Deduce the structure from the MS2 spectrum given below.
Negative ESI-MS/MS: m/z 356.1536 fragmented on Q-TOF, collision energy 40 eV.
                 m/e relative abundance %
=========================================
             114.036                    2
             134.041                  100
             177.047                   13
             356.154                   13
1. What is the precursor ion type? [M-H]-
2. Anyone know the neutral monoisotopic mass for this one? 357.1601
3. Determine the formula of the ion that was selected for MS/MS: C18H19FN5O2-
4. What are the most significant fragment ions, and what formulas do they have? 177.047 C9H6FN2O-, 134.041 C8H5FN-
5. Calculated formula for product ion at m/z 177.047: C9H6FN2O-
6. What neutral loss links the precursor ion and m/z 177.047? C9H13N3O
7. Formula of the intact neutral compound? C18H20FN5O2
8. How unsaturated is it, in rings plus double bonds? 11
9. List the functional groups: amide, alcohol, benzene ring, indole, aryl fluoride
10. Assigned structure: Cn1cnnc1C1CC(O)C(CNC(=O)c2cc3cc(F)ccc3[nH]2)C1
